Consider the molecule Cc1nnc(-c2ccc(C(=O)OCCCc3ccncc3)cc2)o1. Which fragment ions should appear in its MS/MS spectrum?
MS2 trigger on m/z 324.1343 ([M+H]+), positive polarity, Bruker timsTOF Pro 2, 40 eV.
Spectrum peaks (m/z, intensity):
# > 30 %
120.0814
# 5–30 %
92.0500 118.0655 187.0503 205.0610
# ≤ 5 %
77.0387 80.0498 91.0546 93.0700 103.0545 146.0240 149.0239 162.0556 163.0518 267.1125 324.1342
